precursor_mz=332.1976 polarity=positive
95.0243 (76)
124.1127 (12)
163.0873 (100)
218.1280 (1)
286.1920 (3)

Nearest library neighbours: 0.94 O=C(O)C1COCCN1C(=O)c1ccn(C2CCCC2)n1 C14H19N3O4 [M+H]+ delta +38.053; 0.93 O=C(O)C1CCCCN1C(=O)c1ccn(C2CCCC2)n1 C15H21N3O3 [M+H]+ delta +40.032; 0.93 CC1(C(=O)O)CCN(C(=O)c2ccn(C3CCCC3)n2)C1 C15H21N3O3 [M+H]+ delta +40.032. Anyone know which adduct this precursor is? [M+H]+. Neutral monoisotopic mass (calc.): 331.1896. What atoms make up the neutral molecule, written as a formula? C18H25N3O3. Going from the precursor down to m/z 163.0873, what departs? C9H15NO2. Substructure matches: carboxylic acid; amide; pyrrolidine; pyrazole. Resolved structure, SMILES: O=C(O)C1CC2CCCCC2N1C(=O)c1ccn(C2CCCC2)n1. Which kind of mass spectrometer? Bruker timsTOF Pro 2. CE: 40 eV. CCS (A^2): 268.1.
